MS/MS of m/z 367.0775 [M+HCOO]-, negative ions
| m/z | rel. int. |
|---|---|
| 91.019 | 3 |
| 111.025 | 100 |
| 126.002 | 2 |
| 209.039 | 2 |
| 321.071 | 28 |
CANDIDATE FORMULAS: C15H15FN2O3S (+1.7 ppm), C10H10F4N6O2 (-2.6 ppm), C13H20FO4PS (-3.4 ppm); 84 CHNOPSFCl formulas within 10 ppm
FORMULA: C15H15FN2O3S
PRECURSOR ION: C16H16FN2O5S-
SMILES: CC(CNC(=O)c1cc(C(N)=O)cs1)Oc1ccc(F)cc1
NAME: N2-[2-(4-fluorophenoxy)propyl]thiophene-2,4-dicarboxamide
INSTRUMENT: Bruker timsTOF Pro 2
COLLISION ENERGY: 20/40/60 eV combined
CCS: 183.1
